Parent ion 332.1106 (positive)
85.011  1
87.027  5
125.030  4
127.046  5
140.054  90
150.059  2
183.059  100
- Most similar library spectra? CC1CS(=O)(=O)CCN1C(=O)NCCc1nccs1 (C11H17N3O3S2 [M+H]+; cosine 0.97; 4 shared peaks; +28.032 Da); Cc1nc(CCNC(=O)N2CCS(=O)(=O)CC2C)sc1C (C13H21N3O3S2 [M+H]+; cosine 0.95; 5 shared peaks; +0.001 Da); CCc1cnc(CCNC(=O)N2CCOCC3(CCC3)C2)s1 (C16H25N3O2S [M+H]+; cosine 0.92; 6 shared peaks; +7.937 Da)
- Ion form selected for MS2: [M+H]+
- Which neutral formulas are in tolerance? C12H21Cl2F2N3O (+1.1 ppm), C13H21N3O3S2 (+2.7 ppm), C12H17F4NO5 (-2.9 ppm), C16H17F4NS (+4.7 ppm), C11H23Cl2N3O4 (-9.8 ppm); 62 CHNOPSFCl formulas within 10 ppm
- What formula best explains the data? C13H21N3O3S2
- Give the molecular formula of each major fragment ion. 183.059 C8H11N2OS+, 140.054 C7H10NS+, 87.027 C4H7S+
- What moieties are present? sulfone; urea; thiazole
- Output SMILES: CCc1cnc(CCNC(=O)N2CCS(=O)(=O)CC2C)s1
- Which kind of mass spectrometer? Bruker timsTOF Pro 2
- Energy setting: 40 eV
- Collision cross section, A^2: 171.1
